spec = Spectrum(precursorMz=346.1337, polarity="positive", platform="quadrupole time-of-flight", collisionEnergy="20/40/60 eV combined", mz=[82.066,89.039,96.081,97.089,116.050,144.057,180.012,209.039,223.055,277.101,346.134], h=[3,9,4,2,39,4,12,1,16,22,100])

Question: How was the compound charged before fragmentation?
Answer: [M+H]+
Question: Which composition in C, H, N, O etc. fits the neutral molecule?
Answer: C16H19N5O2S
Question: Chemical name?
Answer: 4-methyl-3-({3-[(1H-1,2,4-triazol-1-yl)methyl]piperidin-1-yl}sulfonyl)benzonitrile
Question: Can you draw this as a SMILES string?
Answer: Cc1ccc(C#N)cc1S(=O)(=O)N1CCCC(Cn2cncn2)C1
